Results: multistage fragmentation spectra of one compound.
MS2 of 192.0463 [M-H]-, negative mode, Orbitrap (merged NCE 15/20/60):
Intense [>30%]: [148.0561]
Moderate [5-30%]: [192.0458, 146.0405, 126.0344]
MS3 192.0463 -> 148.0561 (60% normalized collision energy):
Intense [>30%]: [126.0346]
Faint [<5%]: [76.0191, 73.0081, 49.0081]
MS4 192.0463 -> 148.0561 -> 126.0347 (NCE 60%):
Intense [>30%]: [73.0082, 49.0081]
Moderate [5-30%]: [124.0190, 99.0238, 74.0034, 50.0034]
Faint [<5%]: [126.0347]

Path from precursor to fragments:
C10H7FNO2- -(CO2)-> C9H7FN- -(FH3)-> C9H4N-
Question: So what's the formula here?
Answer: C10H8FNO2
Question: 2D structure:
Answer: O=C(O)Cc1c[nH]c2ccc(F)cc12
Question: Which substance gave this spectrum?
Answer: 5-Fluoroindole-3-acetic acid
